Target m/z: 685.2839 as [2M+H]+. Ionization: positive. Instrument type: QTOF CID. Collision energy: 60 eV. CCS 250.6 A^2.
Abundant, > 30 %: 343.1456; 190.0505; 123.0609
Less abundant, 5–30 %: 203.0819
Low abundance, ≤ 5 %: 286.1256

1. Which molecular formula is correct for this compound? C19H19FN2O3
2. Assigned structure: Cc1ccc(F)c(CN(C)C(=O)c2ccc3c(c2)C(=O)NCCO3)c1
